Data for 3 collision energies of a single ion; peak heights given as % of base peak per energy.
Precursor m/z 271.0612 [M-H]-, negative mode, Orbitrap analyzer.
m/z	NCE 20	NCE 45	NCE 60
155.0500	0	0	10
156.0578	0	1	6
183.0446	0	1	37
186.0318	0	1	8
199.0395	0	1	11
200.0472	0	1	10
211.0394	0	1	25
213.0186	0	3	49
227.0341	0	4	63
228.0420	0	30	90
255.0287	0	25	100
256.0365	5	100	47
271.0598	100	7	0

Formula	C15H12O5
Np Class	Shikimates and Phenylpropanoids; Coumarins
Smiles	c12cc(OC)cc(O)c1c(=O)oc1cc(O)cc(C)c12
Name	Alternariol monomethyl ether
